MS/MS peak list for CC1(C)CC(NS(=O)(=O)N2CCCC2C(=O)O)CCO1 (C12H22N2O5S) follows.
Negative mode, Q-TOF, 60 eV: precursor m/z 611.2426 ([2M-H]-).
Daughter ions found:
> [114.0556]=100 <C5H8NO2->
> [225.1615]=25
> [192.0700]=12 <C7H14NO3S->
Collision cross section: 233.3
